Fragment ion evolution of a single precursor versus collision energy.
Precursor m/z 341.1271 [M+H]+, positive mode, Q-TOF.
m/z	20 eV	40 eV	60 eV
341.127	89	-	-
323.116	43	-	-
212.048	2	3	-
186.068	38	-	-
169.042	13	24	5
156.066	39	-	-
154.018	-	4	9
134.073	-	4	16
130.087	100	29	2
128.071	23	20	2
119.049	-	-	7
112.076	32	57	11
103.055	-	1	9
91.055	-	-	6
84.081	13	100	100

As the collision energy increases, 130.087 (C6H12NO2+) gives way to 84.081 (C5H10N+) as the dominant ion.
1. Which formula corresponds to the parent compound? C16H21ClN2O4
2. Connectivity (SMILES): COc1cc(CCNC(=O)N2CCCC(C(=O)O)C2)ccc1Cl
